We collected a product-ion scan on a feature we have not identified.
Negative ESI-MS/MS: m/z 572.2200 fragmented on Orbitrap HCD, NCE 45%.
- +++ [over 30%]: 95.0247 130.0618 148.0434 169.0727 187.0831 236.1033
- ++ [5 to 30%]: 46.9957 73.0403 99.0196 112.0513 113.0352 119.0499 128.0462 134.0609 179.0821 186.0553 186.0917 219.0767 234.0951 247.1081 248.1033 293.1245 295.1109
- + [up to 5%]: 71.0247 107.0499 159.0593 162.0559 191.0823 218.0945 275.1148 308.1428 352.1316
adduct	[M-H]-
formula	C27H35N5O7S
smiles	c1(CC(NC(=O)CNC(=O)CNC(=O)C(N)Cc2ccc(O)cc2)C(=O)NC(CCSC)C(=O)O)ccccc1
name	MET-enkephalin
